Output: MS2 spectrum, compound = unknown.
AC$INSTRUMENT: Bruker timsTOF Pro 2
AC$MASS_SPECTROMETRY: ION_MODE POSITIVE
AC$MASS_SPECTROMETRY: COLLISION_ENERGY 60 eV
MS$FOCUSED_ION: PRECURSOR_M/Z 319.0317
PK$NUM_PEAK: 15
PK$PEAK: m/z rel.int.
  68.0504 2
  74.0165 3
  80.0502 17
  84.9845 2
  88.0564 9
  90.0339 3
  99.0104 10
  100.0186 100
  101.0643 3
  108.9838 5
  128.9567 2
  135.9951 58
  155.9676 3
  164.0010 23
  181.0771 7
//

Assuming [M+H]+, subtracting the adduct gives 319.0317 - 1.0073 = 318.0244 Da for the neutral.
Accurate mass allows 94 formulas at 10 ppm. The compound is C12H12ClFN2O3S (+1.0 ppm, 7 rings plus double bonds).
Consistent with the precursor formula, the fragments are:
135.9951 C7H3ClN+, loss of C5H10FNO3S
108.9838 C6H2Cl+, loss of C6H11FN2O3S
100.0186 C7H2N+, loss of C5H11ClFNO3S
88.0564 C4H7FN+, loss of C8H6ClNO3S
Substructure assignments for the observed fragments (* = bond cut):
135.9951 *c1cccc(Cl)c1C#N
108.9838 *c1cccc(Cl)c1*
100.0186 *c1cccc(*)c1C#N
88.0564 *C1CC(F)CN1*
Note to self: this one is N#Cc1c(Cl)cccc1S(=O)(=O)N1CC(F)CC1CO, C12H12ClFN2O3S.
